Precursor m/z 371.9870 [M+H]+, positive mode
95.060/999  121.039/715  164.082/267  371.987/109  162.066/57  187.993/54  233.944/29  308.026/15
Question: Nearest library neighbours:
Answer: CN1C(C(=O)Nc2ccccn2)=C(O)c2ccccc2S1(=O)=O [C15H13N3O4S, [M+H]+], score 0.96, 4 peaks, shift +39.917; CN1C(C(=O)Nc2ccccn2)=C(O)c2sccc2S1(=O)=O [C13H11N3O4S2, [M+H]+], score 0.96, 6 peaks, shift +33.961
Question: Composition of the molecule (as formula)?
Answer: C13H10ClN3O4S2
Question: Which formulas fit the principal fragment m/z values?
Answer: 187.993 C7H7ClNOS+, 164.082 C8H10N3O+, 162.066 C8H8N3O+, 121.039 C6H5N2O+, 95.060 C5H7N2+
Question: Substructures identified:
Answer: amide, sulfonamide, pyridine, thiophene, aryl chloride
Question: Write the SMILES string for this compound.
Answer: CN1C(C(=O)Nc2ccccn2)=C(O)c2sc(Cl)cc2S1(=O)=O
Question: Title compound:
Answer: Lornoxicam
Question: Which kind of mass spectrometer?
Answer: Orbitrap ID-X
Question: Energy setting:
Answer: NCE 20
